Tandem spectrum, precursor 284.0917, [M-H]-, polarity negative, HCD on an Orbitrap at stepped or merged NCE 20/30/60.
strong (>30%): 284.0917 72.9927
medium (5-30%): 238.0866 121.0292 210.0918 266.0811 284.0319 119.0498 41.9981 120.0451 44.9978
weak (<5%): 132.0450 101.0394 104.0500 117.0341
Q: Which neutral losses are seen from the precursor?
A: CH2O2 (formic acid (or H2O + CO)) to 238.0866
Q: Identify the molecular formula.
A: C16H15NO4
Q: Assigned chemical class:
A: Benzene and substituted derivatives / Benzoic acids and derivatives
Q: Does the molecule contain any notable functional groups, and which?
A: carboxylic acid; amide; alcohol; benzene ring
Q: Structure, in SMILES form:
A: O=C(NC(c1ccccc1)C(O)C(=O)O)c1ccccc1
